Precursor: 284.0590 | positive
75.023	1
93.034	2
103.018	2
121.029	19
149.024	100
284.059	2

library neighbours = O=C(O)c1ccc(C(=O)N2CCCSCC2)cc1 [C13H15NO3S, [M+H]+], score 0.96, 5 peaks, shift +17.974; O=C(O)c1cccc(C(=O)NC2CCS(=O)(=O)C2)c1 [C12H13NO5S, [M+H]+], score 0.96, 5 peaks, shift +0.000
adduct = [M+H]+
candidate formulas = C12H13NO5S (+1.0 ppm), C13H15ClNO2P (-4.1 ppm), C8H13NO10 (-7.9 ppm), C8H4F3N9 (-8.7 ppm); 39 CHNOPSFCl formulas within 10 ppm
formula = C12H13NO5S
precursor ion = C12H14NO5S+
fragments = 149.024 C8H5O3+, 121.029 C7H5O2+
smiles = C1(NC(=O)c2ccc(C(=O)O)cc2)CCS(=O)(=O)C1
name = 4-[(1,1-dioxo-1lambda6-thiolan-3-yl)carbamoyl]benzoic acid
instrument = Bruker timsTOF Pro 2
collision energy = stepped 20/40/60 eV
ccs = 165.2
